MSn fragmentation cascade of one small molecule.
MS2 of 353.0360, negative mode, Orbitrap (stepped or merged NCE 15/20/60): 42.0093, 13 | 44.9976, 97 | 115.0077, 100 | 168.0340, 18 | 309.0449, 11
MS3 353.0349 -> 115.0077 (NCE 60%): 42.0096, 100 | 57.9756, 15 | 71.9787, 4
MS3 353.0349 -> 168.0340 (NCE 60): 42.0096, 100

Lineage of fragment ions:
C9H9N10O2S2- -(C7H6N6O2S)-> C2H3N4S-
{"adduct": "[M+HCOO]-", "formula": "C8H8N10S2", "smiles": "Cn1nnnc1Sc1ccc(Sc2nnnn2C)nn1"}
